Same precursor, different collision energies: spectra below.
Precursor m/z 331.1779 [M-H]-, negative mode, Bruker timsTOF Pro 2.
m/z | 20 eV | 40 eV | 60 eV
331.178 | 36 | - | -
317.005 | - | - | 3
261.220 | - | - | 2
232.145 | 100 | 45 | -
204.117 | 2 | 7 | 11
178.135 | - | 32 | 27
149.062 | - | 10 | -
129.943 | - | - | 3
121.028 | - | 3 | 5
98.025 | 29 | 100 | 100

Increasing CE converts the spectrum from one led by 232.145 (C13H18N3O-) to one led by 98.025 (C4H4NO2-).
Fragments	232.145 C13H18N3O-; 178.135 C10H16N3-; 98.025 C4H4NO2-
Formula	C17H24N4O3
Smiles	C1(=O)CCC(=O)N1CCC(=O)Nc1cc(CC2CCCCC2)n[nH]1
Name	N-[3-(cyclohexylmethyl)-1H-pyrazol-5-yl]-3-(2,5-dioxopyrrolidin-1-yl)propanamide
